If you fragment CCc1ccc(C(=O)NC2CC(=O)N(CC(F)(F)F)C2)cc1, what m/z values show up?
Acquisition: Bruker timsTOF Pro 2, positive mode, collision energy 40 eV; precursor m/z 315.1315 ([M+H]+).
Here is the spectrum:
166.048   1000 C6H7F3NO+ | 146.042   483 | 133.066   256 | 150.092   160 | 79.055   142 | 138.054   117 C5H7F3N+ | 110.022   72 C3H3F3N+ | 107.086   67
